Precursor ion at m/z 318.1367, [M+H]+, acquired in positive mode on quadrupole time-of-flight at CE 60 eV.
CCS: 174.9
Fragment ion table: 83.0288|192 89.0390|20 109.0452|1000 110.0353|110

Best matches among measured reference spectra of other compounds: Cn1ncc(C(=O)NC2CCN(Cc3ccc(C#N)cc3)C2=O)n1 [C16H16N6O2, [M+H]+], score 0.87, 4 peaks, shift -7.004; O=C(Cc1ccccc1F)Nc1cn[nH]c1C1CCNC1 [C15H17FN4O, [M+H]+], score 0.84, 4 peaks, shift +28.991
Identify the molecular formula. C15H16FN5O2
Annotate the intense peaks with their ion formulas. 110.0353 C4H4N3O+; 109.0452 C7H6F+
Molecular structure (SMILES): Cn1ncc(C(=O)NC2CCN(Cc3ccc(F)cc3)C2=O)n1
